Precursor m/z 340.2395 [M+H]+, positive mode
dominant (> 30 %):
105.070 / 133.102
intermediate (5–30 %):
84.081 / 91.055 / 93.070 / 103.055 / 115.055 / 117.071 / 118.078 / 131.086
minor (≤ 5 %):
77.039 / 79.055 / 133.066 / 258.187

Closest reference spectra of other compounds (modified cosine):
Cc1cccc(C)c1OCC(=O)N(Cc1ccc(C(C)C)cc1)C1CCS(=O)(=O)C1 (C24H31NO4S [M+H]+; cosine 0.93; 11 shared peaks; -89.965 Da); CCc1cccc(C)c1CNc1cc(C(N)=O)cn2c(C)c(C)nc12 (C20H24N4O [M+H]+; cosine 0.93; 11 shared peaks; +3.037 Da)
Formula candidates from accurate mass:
C20H34ClNO (-2.0 ppm), C21H29N3O (+3.4 ppm), C18H33N3OS (-6.5 ppm), C15H34FN3O2S (-9.9 ppm); 17 CHNOPSFCl formulas within 10 ppm
Molecular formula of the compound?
C21H29N3O
Assign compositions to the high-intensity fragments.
133.102 C10H13+, 105.070 C8H9+, 91.055 C7H7+
Are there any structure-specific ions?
91.055 = benzyl/tropylium; 77.039 = phenyl
Assigned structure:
Cc1nccn1CC1CCCN1C(=O)CCc1ccc(C(C)C)cc1
MS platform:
Bruker timsTOF Pro 2
Collision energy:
60 eV
CCS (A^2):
177.3
